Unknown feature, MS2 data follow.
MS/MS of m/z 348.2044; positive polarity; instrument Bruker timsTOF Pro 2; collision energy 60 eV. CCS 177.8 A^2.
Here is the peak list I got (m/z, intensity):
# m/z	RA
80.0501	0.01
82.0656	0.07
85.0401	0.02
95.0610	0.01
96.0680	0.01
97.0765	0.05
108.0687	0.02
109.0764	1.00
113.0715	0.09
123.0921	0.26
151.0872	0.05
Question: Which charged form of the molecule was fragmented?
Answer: [M+H]+
Question: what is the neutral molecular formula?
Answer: C17H25N5O3
Question: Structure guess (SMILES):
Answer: CCn1cc(OC2COCC2NC(=O)CCc2cnn(C)c2C)cn1
